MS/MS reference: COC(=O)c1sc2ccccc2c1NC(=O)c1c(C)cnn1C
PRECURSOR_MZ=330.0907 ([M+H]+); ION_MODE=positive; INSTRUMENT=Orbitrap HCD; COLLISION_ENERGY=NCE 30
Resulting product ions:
123.0552 (100, C6H7N2O+), 201.9958 (32, C10H4NO2S+), 298.0648 (40, C15H12N3O2S+), 330.0903 (3, C16H16N3O3S+)
